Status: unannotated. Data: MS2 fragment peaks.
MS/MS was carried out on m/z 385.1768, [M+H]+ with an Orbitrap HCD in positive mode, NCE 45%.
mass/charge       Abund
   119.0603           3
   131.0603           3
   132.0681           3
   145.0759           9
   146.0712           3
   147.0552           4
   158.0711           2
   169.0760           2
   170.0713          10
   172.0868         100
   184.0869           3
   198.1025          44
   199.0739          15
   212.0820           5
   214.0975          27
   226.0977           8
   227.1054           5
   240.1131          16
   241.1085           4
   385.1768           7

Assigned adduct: [M+H]+. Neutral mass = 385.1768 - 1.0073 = 384.1695 Da.
Tolerance 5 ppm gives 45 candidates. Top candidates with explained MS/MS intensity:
C14H24N8O3S +0.8 ppm, 87%
C22H20N6O -0.9 ppm, 100%
C14H22ClFN10 -1.6 ppm, 98%
C19H21FN6O2 -3.8 ppm, 100%
C21H24F4O2 -4.5 ppm, 88%
Fragment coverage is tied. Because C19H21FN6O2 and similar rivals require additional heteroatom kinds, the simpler C22H20N6O is chosen (-0.9 ppm; RDBE 16).
Working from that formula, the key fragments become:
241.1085 C13H13N4O+, loss of C9H8N2
240.1131 C14H14N3O+, loss of C8H7N3
226.0977 C13H12N3O+, loss of C9H9N3
214.0975 C12H12N3O+, loss of C10H9N3
212.0820 C12H10N3O+, loss of C10H11N3
198.1025 C12H12N3+, loss of C10H9N3O
172.0868 C10H10N3+, loss of C12H11N3O
170.0713 C10H8N3+, loss of C12H13N3O
145.0759 C9H9N2+, loss of C13H12N4O
Annotated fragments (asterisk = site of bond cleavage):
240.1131 *CCN(CC*)c1cc(=O)[nH]nc1-c1ccccc1
198.1025 *CCN(CC*)c1cnc2ccccc2n1
Taken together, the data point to O=c1cc(N2CCN(c3cnc4ccccc4n3)CC2)c(-c2ccccc2)n[nH]1 (C22H20N6O).
